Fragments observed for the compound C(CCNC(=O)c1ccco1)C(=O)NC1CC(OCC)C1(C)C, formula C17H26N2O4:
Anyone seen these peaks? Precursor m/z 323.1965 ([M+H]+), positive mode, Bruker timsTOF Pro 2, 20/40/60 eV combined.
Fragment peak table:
<MZ>79.0553 81.0709 86.0607 95.0138 127.1120 144.1391 180.0660 211.1811 212.1652 277.1543 323.1971</MZ>
<height>5 10 3 100 5 6 60 2 13 4 47</height>
<ion>"C6H7+" "C6H9+" "C4H8NO+" "C5H3O2+" "C8H15O+" "C8H18NO+" "C9H10NO3+" "C12H23N2O+" "C12H22NO2+" "C15H21N2O3+" "C17H27N2O4+"</ion>
